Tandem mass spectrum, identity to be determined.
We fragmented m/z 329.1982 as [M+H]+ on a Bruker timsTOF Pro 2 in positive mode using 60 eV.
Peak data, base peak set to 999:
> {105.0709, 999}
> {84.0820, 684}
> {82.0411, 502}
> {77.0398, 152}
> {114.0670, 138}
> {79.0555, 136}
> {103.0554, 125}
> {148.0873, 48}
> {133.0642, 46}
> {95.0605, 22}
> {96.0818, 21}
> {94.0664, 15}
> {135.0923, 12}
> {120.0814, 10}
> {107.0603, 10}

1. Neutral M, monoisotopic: 328.1899
2. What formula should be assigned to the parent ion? C18H25N4O2+
3. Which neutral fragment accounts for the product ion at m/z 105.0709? C10H16N4O2
4. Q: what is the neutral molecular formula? C18H24N4O2
5. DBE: 9
6. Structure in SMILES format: COCc1n[nH]c(C2CCCCN2C(=O)Cc2ccccc2C)n1
